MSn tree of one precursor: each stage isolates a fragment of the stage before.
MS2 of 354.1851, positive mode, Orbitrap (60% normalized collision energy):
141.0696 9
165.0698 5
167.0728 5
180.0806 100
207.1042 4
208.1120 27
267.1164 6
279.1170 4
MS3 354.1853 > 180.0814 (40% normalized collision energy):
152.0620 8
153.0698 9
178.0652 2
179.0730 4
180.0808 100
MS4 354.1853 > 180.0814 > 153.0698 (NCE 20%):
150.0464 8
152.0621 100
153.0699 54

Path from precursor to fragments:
C25H24NO+ -(C12H14O)-> C13H10N+ -(CHN)-> C12H9+
{"adduct": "[M+H]+", "formula": "C25H23NO", "smiles": "OC(c1ccc2ccccc2c1)(c1ccc2ccccc2c1)C1CCCN1", "name": "(R)-DI-2-NAPHTHYLPROLINOL"}
